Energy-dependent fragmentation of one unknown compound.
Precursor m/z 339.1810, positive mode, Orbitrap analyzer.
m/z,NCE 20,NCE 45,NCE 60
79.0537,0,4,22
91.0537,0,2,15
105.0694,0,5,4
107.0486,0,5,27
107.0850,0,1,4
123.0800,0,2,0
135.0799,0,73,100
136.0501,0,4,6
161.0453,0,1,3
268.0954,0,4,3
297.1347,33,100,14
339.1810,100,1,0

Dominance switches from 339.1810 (C19H23N4O2+) to 135.0799 (C9H11O+) across the collision energy range.
Adduct: [M+H]+
Fragments: 297.1347 C16H17N4O2+; 135.0799 C9H11O+; 107.0486 C7H7O+; 91.0537 C7H7+; 79.0537 C6H7+
Formula: C19H22N4O2
Smiles: CCOc1cccc(CNc2nc3ccncc3n(C(C)C)c2=O)c1
Name: 2-{[(3-ETHOXYPHENYL)METHYL]AMINO}-4-(PROPAN-2-YL)-3H,4H-PYRIDO[3,4-B]PYRAZIN-3-ONE
